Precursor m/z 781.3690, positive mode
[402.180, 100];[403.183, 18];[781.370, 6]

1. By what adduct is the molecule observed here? [2M+Na]+
2. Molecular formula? C22H25N3O3
3. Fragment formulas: 402.180 C22H25N3NaO3+
4. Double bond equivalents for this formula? 12
5. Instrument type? Bruker timsTOF Pro 2
6. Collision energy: 20 eV
7. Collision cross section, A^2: 267.3
